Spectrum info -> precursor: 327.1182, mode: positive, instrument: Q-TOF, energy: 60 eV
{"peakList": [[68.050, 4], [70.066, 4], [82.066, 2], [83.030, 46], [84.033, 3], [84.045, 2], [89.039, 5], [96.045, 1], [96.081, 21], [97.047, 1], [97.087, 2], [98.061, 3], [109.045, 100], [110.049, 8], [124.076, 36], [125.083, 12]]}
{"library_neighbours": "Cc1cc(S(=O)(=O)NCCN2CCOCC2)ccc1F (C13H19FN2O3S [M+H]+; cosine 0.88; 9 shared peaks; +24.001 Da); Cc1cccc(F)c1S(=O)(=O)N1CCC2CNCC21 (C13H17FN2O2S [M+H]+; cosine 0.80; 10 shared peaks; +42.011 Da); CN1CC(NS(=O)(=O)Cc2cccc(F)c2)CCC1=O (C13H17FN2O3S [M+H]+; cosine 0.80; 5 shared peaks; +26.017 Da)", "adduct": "[M+H]+", "candidate_formulas": "C15H19FN2O3S (+2.7 ppm), C18H15F5 (+4.7 ppm), C13H16F2N6S (-4.9 ppm), C23H18S (-6.1 ppm), C15H16F2N2O4 (+9.5 ppm); 65 CHNOPSFCl formulas within 10 ppm", "formula": "C15H19FN2O3S", "fragments": "124.076 C7H10NO+, 109.045 C7H6F+, 96.081 C6H10N+, 70.066 C4H8N+, 68.050 C4H6N+", "smiles": "C=CCN1CCC(N(C)S(=O)(=O)c2ccc(F)cc2C)C1=O", "name": "4-fluoro-N,2-dimethyl-N-[2-oxo-1-(prop-2-en-1-yl)pyrrolidin-3-yl]benzene-1-sulfonamide"}
